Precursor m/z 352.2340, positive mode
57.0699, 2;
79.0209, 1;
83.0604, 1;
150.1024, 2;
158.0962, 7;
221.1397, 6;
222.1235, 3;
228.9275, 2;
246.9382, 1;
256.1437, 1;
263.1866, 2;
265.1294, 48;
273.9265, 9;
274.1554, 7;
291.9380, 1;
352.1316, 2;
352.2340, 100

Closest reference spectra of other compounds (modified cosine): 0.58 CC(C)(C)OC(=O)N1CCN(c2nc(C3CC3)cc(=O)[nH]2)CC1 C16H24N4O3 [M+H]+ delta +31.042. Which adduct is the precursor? [M+H]+. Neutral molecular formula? C17H29N5O3. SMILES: COCC(=O)NC1CN(C(=O)N(C)CC(C)C)CC1c1nccn1C. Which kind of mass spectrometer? Orbitrap ID-X. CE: NCE 20%.
